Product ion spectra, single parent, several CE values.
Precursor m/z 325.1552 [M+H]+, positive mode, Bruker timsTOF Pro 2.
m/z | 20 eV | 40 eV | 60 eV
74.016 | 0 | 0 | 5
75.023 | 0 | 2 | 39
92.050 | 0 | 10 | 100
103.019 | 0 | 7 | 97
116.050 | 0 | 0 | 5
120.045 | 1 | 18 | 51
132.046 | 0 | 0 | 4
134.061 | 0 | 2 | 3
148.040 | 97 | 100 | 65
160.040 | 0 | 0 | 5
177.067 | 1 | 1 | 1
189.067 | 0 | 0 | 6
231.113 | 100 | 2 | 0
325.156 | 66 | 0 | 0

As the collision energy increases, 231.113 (C13H15N2O2+) gives way to 92.050 (C6H6N+) as the dominant ion.
- Key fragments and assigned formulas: 231.113 C13H15N2O2+, 148.040 C8H6NO2+, 120.045 C7H6NO+, 103.019 C7H3O+, 92.050 C6H6N+, 75.023 C6H3+
- Which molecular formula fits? C19H20N2O3
- Which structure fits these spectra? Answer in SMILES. NC(=O)c1cccc(C(=O)N2CCC(Oc3ccccc3)CC2)c1
- Identify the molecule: 3-(4-phenoxypiperidine-1-carbonyl)benzamide
